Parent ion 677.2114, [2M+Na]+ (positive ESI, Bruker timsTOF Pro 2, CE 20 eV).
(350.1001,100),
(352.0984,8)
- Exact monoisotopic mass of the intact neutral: 327.1105
- Molecular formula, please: C16H19F2NO2S
